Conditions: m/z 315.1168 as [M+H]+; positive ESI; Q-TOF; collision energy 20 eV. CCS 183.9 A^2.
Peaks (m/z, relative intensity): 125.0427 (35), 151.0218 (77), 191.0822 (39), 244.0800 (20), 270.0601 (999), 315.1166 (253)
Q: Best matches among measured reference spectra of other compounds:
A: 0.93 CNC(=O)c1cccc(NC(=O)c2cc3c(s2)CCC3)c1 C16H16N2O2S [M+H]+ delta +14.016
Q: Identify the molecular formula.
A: C17H18N2O2S
Q: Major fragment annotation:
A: 270.0601 C15H12NO2S+; 191.0822 C10H11N2O2+; 151.0218 C8H7OS+
Q: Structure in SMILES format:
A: CCNC(=O)c1cccc(NC(=O)c2cc3c(s2)CCC3)c1
